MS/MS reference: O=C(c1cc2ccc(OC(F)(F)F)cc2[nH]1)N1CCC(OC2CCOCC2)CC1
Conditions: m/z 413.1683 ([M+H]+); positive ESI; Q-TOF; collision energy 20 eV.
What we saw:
strong (>30%): 413.169 [C20H24F3N2O4+] 311.100 [C15H14F3N2O2+] 214.048 186.149 [C10H20NO2+]
medium (5-30%): 341.111 [C16H16F3N2O3+] 329.112 [C15H16F3N2O3+] 228.027 [C10H5F3NO2+] 212.130 128.072 [C6H10NO2+] 119.086 110.061 84.081 [C5H10N+]
Collision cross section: 199.8
